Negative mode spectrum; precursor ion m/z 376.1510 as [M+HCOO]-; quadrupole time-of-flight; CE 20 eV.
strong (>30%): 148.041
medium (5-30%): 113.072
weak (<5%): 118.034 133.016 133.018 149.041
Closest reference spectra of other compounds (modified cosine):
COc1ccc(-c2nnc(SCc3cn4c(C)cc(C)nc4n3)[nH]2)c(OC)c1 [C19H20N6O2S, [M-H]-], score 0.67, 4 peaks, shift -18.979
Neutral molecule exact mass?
331.1532
Which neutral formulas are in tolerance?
C17H21N3O4 (-1.2 ppm), C12H21F4N3O3 (+2.7 ppm), C18H17N7 (-5.3 ppm), C13H17N9O2 (+6.9 ppm); 44 CHNOPSFCl formulas within 10 ppm
Top-ranked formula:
C17H21N3O4
Exercise: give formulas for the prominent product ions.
148.041 C8H6NO2-; 113.072 C5H9N2O-
Annotated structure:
C(=O)(CCCOc1ccc(C#N)cc1OC)N1CCC(C(N)=O)C1
